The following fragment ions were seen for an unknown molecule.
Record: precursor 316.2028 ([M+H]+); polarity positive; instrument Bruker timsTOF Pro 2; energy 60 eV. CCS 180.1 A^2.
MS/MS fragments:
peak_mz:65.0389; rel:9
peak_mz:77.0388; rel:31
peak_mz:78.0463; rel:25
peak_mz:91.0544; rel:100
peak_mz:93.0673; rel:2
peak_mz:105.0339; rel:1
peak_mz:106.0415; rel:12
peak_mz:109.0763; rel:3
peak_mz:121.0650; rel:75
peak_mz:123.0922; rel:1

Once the [M+H]+ adduct is accounted for, M = 316.2028 - 1.0073 = 315.1955 Da.
10 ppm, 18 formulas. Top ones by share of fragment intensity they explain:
C15H26FN3O3 -0.9 ppm, 100%
C18H25N3O2 +2.7 ppm, 100%
C15H29N3O2S -8.0 ppm, 100%
Tie-break: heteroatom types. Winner C18H25N3O2 (+2.7 ppm, RDBE 8); runner-up C15H26FN3O3 needs more element kinds.
My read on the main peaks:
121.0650 C8H9O+, loss of C10H17N3O
91.0544 C7H7+, loss of C11H19N3O2; benzyl/tropylium
78.0463 C6H6+, loss of C12H20N3O2
77.0388 C6H5+, loss of C12H21N3O2; phenyl
65.0389 C5H5+, loss of C13H21N3O2
We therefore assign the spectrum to COc1cccc(Cn2nc(C)c(C3COCCN3C)c2C)c1, a compound of formula C18H25N3O2.
